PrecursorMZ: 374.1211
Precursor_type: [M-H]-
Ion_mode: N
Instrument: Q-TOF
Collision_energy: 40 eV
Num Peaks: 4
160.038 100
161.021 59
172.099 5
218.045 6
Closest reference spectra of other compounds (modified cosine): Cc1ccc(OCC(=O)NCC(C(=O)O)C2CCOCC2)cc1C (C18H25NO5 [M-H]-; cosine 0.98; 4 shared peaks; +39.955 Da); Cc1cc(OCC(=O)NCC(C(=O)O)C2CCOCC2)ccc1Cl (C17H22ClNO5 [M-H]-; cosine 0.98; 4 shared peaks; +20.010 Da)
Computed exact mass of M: 375.1294
What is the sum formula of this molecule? C17H20F3NO5
Note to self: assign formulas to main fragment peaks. 218.045 C9H7F3NO2-; 172.099 C8H14NO3-
Identify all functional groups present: carboxylic acid, amide, benzene ring, trifluoromethyl
Proposed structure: O=C(COc1ccccc1C(F)(F)F)NCC(C(=O)O)C1CCOCC1
